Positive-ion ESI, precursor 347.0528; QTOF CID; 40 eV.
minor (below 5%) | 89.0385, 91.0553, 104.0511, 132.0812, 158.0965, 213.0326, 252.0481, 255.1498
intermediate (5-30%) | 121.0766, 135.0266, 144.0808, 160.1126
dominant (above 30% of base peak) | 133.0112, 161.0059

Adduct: [M+H]+
Neutral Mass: 346.0446
Precursor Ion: C16H15N2O3S2+
Formula: C16H14N2O3S2
Rdbe: 11
Smiles: CNS(=O)(=O)c1ccc(NC(=O)c2ccc3sccc3c2)cc1
